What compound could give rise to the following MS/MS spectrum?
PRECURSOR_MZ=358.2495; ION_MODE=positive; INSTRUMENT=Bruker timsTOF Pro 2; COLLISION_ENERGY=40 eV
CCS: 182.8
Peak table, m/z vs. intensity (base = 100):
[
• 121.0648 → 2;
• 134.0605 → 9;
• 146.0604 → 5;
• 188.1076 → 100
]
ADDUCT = [M+H]+
NEUTRAL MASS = 357.2416
PRECURSOR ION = C21H32N3O2+
FRAGMENTS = 188.1076 C12H14NO+, 146.0604 C9H8NO+, 134.0605 C8H8NO+
FORMULA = C21H31N3O2
RDBE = 8
GROUPS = amide; lactam; tertiary amine; benzene ring; pyrrolidine
SMILES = CCN(CC)C1CCN(C(=O)C(C(C)C)N2Cc3ccccc3C2=O)C1
